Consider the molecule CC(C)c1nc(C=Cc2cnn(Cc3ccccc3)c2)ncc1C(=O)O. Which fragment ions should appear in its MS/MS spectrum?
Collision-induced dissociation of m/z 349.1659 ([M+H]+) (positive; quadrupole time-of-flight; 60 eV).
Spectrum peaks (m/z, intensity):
strong (>30%): 91.0553
medium (5-30%): 80.0507 94.0662
weak (<5%): 81.0580 96.0820 157.0774
